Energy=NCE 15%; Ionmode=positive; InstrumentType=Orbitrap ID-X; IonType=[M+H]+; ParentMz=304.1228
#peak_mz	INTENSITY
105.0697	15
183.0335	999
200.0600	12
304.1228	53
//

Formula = C14H17N5OS
Fragments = 183.0335 C6H7N4OS+
Smiles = CC(NC(=O)CSc1nc(N)cc(N)n1)c1ccccc1
Name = 2-[(4,6-diaminopyrimidin-2-yl)sulfanyl]-N-(1-phenylethyl)acetamide
